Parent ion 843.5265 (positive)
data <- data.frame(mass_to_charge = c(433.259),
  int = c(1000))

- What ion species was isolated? [2M+Na]+
- Composition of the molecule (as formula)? C24H34N4O2
- What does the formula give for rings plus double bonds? 10
- Which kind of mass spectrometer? Bruker timsTOF Pro 2
- Collision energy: stepped 20/40/60 eV
- CCS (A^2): 278.1
